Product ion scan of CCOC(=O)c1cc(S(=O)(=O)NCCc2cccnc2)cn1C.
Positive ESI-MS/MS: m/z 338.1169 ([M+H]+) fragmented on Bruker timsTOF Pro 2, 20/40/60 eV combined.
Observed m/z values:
92.0498	2	C6H6N+
93.0578	19	C6H7N+
96.0451	3	C5H6NO+
106.0657	20	C7H8N+
108.0448	2	C6H6NO+
121.0766	4	C7H9N2+
140.0352	8
144.0120	3	C5H6NO2S+
168.0662	4
172.0071	5	C6H6NO3S+
216.0337	3	C8H10NO4S+
266.0966	5	C12H16N3O2S+
292.0758	38	C13H14N3O3S+
310.0866	2	C13H16N3O4S+
338.1183	100	C15H20N3O4S+
